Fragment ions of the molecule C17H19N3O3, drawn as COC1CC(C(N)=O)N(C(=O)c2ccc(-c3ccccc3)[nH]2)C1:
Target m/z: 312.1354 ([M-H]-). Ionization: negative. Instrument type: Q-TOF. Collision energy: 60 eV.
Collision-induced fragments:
261.0650 (4), 167.0616 (58, C11H7N2-), 142.0669 (100, C10H8N-), 141.0588 (6, C10H7N-), 140.0507 (12, C10H6N-), 115.0552 (15)
